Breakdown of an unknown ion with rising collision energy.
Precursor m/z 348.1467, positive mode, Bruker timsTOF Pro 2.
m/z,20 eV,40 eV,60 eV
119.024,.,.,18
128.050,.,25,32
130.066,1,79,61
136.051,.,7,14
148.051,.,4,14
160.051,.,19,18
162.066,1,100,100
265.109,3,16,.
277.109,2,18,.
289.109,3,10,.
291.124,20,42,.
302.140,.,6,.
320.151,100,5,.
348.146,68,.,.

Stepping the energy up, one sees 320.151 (C18H18N5O+) lose its lead to 162.066 (C8H8N3O+).
ADDUCT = [M+H]+
FORMULA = C19H17N5O2
SMILES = O=C1CN(c2ccc(NC(=O)c3ccc4ccccc4n3)cn2)CCN1
